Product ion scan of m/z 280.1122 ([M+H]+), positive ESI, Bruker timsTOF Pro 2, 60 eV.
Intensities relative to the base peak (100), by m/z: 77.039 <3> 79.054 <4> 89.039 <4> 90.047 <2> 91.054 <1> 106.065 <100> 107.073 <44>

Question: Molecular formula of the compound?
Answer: C13H17N3O2S
Question: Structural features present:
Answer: aniline nitrogen, sulfonamide, benzene ring, imidazole
Question: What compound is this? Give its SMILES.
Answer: c1(S(=O)(=O)Nc2cccc(C)c2)cn(CCC)cn1
